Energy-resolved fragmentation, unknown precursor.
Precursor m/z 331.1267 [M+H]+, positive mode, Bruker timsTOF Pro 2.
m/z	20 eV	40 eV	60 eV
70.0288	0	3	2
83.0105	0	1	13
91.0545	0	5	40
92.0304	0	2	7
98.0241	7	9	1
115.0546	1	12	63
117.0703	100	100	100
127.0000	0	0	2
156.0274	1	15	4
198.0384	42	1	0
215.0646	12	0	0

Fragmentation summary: 215.0646 C6H10F3N2O3+; 198.0384 C6H7F3NO3+; 156.0274 C4H5F3NO2+; 117.0703 C9H9+; 115.0546 C9H7+; 91.0545 C7H7+; 83.0105 C2H2F3+. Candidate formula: C15H17F3N2O3. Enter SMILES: O=C(CCNC(=O)OCC(F)(F)F)NC1CCc2ccccc21.
